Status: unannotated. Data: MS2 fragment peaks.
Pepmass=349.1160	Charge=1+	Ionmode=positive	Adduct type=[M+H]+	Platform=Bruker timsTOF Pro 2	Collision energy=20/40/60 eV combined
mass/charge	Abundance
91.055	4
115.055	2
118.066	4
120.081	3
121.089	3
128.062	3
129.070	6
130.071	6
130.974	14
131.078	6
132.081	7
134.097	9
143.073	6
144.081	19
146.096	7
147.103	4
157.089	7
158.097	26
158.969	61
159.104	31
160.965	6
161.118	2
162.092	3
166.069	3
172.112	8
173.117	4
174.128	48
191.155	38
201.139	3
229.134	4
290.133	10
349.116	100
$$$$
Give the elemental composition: C16H20N4OS2. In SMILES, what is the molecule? C1(c2cccc(N(C)C)c2)CCCN1C(=O)CSc1nncs1.
